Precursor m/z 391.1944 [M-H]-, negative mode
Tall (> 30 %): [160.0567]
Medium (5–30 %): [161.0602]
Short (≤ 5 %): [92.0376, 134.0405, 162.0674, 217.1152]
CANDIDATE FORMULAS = C14H28N6O7 (-0.7 ppm), C23H25FN4O (+1.1 ppm), C19H36O4S2 (-9.8 ppm); 75 CHNOPSFCl formulas within 10 ppm
FORMULA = C23H25FN4O
FRAGMENTS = 217.1152 C13H14FN2-, 160.0567 C10H7FN-, 134.0405 C8H5FN-
SMILES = O=C(c1ccc(NCC2CC2)nc1)N1CCC(c2c[nH]c3cc(F)ccc23)CC1
NAME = N-(cyclopropylmethyl)-5-[4-(6-fluoro-1H-indol-3-yl)piperidine-1-carbonyl]pyridin-2-amine
INSTRUMENT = Bruker timsTOF Pro 2
COLLISION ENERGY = 60 eV
CCS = 213.1
